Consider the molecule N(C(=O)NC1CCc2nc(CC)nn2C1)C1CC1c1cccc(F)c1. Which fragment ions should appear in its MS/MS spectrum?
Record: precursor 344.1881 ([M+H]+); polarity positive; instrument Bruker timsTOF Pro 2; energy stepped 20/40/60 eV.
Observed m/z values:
78.0339 (2, C5H4N+), 95.0607 (2, C5H7N2+), 98.0720 (3, C4H8N3+), 109.0449 (8, C7H6F+), 110.0714 (3, C5H8N3+), 111.0792 (13), 115.0542 (9, C9H7+), 124.0873 (6, C6H10N3+), 133.0448 (5, C9H6F+), 135.0606 (12, C9H8F+), 148.0874 (3, C8H10N3+), 150.1027 (32, C8H12N3+), 152.0870 (4, C9H11FN+), 167.1293 (5, C8H15N4+), 193.1088 (100, C9H13N4O+), 344.1885 (100, C18H23FN5O+)
Ion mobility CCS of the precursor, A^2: 183.3
